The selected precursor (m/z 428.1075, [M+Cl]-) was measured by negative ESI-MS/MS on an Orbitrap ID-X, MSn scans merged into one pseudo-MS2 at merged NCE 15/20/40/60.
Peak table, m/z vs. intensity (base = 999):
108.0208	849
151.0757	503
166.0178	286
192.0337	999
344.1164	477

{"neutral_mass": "393.1399", "fragments": "151.0757 C9H11O2-", "formula": "C23H23NO3S", "smiles": "COc1ccc2c(c1)CCCC2(O)CNC(=O)c1ccc(-c2ccsc2)cc1"}
